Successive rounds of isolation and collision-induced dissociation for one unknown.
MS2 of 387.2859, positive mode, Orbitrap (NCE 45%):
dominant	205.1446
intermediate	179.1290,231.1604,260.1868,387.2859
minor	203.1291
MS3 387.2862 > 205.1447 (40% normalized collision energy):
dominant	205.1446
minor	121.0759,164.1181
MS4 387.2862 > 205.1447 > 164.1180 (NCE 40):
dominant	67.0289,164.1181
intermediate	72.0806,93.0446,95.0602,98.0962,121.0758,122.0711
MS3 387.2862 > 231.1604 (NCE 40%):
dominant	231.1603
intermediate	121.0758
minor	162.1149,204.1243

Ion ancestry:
C21H35N6O+ -(C10H18N2O)-> C11H17N4+ -(C2H3N)-> C9H14N3+
C21H35N6O+ -(C8H16N2O)-> C13H19N4+
Adduct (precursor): [M+H]+. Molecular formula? C21H34N6O. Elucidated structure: c1(N2CCN(CC(=O)N3CCCCCC3)CC2)cc(N2CCCC2)nc(C)n1.
